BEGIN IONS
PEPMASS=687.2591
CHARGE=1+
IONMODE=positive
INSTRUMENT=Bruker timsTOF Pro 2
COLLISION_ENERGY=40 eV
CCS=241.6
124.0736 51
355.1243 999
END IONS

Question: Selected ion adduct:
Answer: [2M+Na]+
Question: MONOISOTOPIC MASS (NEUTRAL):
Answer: 332.1348
Question: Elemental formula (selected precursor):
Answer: C30H38F6N4NaO6+
Question: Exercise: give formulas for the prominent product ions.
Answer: 124.0736 C5H11NNaO+
Question: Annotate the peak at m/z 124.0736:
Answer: C5H11NNaO+
Question: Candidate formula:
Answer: C15H19F3N2O3
Question: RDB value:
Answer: 6
Question: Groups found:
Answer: alcohol, methoxy, urea, benzene ring, pyrrolidine, trifluoromethyl
Question: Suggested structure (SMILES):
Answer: COc1ccc(C(NC(=O)N2CCCC2CO)C(F)(F)F)cc1
